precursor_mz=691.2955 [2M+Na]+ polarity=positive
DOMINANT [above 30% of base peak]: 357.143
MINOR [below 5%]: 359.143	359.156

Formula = C17H22N2O5
Fragments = 357.143 C17H22N2NaO5+
Instrument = Bruker timsTOF Pro 2
Collision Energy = 60 eV
Ccs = 248.6
